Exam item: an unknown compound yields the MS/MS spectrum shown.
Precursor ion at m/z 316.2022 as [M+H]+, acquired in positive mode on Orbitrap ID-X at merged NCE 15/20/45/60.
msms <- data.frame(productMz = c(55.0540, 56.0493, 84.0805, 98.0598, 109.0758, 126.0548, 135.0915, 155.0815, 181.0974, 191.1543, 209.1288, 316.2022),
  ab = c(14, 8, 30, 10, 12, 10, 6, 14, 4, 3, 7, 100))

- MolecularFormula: C18H25N3O2
- Resolved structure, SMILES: CN(c1ccccc1)C1CCN(C(=O)C2CCNC(=O)C2)CC1
